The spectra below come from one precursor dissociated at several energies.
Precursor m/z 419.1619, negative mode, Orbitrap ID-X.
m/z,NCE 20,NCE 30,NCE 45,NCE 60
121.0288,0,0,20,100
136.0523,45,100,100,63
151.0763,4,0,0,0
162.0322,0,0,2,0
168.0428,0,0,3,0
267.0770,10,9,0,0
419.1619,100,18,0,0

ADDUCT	[M-H]-
FRAGMENTS	267.0770 C15H11N2O3-; 136.0523 C8H8O2-
FORMULA	C24H24N2O5
SMILES	COc1ccc(CC(=O)Nc2ccc3c(c2)CN(C(=O)c2ccco2)CC3)cc1OC
